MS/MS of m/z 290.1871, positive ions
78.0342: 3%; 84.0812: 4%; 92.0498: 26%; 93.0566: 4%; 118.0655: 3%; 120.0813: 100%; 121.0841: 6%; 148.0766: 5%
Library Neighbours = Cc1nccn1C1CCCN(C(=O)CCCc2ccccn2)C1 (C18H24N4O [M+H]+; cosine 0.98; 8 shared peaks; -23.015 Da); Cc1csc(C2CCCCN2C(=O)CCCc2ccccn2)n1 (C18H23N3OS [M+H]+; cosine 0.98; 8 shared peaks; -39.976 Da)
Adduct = [M+H]+
Candidate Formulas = C9H23N9S (+0.4 ppm), C13H24FN3O3 (-1.2 ppm), C16H23N3O2 (+2.8 ppm), C14H28NO3P (-3.0 ppm); 10 CHNOPSFCl formulas within 10 ppm
Formula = C16H23N3O2
Fragments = 148.0766 C9H10NO+, 120.0813 C8H10N+, 92.0498 C6H6N+, 84.0812 C5H10N+, 78.0342 C5H4N+
Diagnostic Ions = 84.0812 = tetrahydropyridinium (piperidine type)
Rdbe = 7
Groups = amide, pyridine, piperidine
Smiles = C(CC(=O)N1CCCCC1C(=O)NC)Cc1ccccn1
Name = N-methyl-1-[4-(pyridin-2-yl)butanoyl]piperidine-2-carboxamide
Instrument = Bruker timsTOF Pro 2
Collision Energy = 60 eV
Ccs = 166.8
